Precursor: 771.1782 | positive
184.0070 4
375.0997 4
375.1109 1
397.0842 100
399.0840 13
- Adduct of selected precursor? [2M+Na]+
- Deduce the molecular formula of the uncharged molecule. C18H18N2O5S
- Peak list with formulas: 184.0070 C7H6NO3S+
- What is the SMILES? NS(=O)(=O)c1ccc(C(=O)OCC(=O)N2CCCc3ccccc32)cc1
- Proper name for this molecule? 2-oxo-2-(1,2,3,4-tetrahydroquinolin-1-yl)ethyl 4-sulfamoylbenzoate
- Instrument: Bruker timsTOF Pro 2
- Collision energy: stepped 20/40/60 eV
- CCS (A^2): 272.6
